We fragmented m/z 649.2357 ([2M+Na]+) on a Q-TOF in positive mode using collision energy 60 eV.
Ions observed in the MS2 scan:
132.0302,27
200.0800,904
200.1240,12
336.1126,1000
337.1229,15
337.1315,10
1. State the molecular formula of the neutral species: C17H16FN3O2
2. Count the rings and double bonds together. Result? 11
3. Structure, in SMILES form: N#CCCCOc1cccnc1NC(=O)Cc1ccccc1F
